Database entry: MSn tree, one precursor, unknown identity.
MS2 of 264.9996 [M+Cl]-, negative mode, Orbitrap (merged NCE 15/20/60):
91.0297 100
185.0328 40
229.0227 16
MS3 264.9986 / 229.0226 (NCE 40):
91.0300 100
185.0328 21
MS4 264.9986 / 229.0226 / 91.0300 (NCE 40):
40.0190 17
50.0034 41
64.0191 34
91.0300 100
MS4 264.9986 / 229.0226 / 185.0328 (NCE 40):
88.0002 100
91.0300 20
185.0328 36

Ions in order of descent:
C9H5ClF3N2O2-, minus ClH gives C9H4F3N2O2-, minus CO2 gives C8H4F3N2-
{"formula": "C9H5F3N2O2", "smiles": "O=C(O)c1cccn2cc(C(F)(F)F)nc12", "name": "2-(Trifluoromethyl)imidazo[1,2-a]pyridine-8-carboxylic acid"}
